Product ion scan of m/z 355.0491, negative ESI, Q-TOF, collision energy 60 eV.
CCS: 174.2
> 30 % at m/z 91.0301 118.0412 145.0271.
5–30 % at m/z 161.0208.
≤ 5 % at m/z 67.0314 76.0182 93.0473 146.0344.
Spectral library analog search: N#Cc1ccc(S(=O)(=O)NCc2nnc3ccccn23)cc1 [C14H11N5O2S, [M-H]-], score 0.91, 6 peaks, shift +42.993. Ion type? [M-H]-. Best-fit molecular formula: C14H11F3N4O2S. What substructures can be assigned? sulfonamide; benzene ring; pyridine; trifluoromethyl. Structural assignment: O=S(=O)(NCc1nnc2ccccn12)c1ccc(C(F)(F)F)cc1.
